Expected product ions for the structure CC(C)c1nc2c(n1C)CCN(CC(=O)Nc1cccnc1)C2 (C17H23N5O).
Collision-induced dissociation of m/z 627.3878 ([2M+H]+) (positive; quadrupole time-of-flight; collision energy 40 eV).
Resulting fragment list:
above 30% of base peak: [151.1214 [C9H15N2+] / 314.1990 [C17H24N5O+]]
below 5%: [110.0707]
